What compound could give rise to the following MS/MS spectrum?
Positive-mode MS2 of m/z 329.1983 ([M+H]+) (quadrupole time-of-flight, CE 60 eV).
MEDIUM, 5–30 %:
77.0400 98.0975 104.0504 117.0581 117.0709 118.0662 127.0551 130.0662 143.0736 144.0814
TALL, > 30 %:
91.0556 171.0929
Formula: C18H24N4O2
Smiles: c1cn(-c2ccccc2)nc1CCNC(=O)N1CC(C)OC(C)C1
